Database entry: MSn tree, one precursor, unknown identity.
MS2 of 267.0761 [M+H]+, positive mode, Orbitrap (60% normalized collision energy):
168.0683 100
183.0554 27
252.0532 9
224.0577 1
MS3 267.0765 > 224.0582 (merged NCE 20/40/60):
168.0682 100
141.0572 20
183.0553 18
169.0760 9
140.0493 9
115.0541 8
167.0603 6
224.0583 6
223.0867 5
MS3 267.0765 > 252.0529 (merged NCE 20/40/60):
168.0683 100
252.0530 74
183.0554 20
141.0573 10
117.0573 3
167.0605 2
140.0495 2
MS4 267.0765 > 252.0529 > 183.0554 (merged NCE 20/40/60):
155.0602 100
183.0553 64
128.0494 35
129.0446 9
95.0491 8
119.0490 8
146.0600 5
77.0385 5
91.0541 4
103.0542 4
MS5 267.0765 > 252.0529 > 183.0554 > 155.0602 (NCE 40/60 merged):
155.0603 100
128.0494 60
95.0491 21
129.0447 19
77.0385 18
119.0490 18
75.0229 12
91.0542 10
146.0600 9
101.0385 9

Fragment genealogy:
C15H11N2O3+ -(C2H3O)-> C13H8N2O2+
C15H11N2O3+ -(CH3)-> C14H8N2O3+
{"formula": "C15H10N2O3", "class": "Alkaloids and derivatives / Indolonaphthyridine alkaloids", "np_class": "Alkaloids; Tryptophan alkaloids", "smiles": "COc1c(O)c(=O)n2c3ccccc3c3ccnc1c32", "name": "Nigakinone", "main_family": "Simaroubaceae"}
